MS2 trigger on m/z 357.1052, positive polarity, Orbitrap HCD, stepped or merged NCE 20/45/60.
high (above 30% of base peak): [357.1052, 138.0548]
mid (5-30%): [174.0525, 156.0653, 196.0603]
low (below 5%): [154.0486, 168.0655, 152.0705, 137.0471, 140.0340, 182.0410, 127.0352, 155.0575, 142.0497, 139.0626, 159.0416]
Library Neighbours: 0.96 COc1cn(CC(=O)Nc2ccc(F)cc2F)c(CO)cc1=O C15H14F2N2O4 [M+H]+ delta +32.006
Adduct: [M+H]+
Candidate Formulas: C8H19F3N4O6S (+0.5 ppm), C14H20N4O3S2 (+0.7 ppm), C12H19F6O3P (+0.9 ppm), C16H15F3N2O4 (-1.3 ppm), C16H21ClF4S (-2.6 ppm); 55 CHNOPSFCl formulas within 5 ppm
Formula: C16H15F3N2O4
Fragments: 196.0603 C9H10NO4+, 174.0525 C8H7F3N+, 168.0655 C8H10NO3+, 156.0653 C7H10NO3+, 138.0548 C7H8NO2+
Groups: amide; alcohol; methoxy; benzene ring; pyridine; trifluoromethyl
Smiles: N(C(=O)Cn1cc(OC)c(=O)cc1CO)c1cccc(C(F)(F)F)c1
